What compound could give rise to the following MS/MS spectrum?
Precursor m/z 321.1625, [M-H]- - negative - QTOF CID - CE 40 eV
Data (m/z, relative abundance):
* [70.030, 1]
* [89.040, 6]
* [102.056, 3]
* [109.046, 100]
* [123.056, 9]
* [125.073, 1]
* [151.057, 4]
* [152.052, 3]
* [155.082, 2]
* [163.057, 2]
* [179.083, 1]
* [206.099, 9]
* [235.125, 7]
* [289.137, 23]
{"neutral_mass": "322.1693", "precursor_ion": "C17H22FN2O3-", "fragments": "289.137 C16H18FN2O2-; 123.056 C6H7N2O-; 109.046 C7H6F-", "neutral_losses": "CH4O (methanol) to 289.137", "formula": "C17H23FN2O3", "rdbe": "7", "groups": "amide, methoxy, benzene ring, piperidine, aryl fluoride", "smiles": "COCCC(=O)N1CCC(NC(=O)c2ccc(F)cc2C)CC1"}
